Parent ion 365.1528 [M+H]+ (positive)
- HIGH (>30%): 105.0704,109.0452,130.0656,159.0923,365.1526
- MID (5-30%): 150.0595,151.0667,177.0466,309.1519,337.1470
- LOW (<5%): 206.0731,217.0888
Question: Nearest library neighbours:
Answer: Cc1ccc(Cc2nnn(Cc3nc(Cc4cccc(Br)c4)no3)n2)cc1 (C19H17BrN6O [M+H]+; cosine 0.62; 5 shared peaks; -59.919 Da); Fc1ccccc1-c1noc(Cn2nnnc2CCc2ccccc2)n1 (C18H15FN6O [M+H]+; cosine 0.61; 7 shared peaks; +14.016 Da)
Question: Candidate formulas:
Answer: C10H26ClFN6O3S (-1.2 ppm), C19H17FN6O (+2.0 ppm), C10H20F4N6O4 (-7.4 ppm); 88 CHNOPSFCl formulas within 10 ppm
Question: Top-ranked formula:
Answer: C19H17FN6O
Question: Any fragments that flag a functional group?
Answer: 109.0452 = fluorobenzyl
Question: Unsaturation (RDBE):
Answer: 14
Question: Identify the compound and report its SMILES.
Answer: c1(Cn2nnc(Cc3ccc(C)cc3)n2)nc(Cc2cccc(F)c2)no1
Question: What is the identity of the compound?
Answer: 2-({3-[(3-fluorophenyl)methyl]-1,2,4-oxadiazol-5-yl}methyl)-5-[(4-methylphenyl)methyl]-2H-1,2,3,4-tetrazole
Question: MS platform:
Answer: Bruker timsTOF Pro 2
Question: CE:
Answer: 20 eV
Question: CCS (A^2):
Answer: 187.4
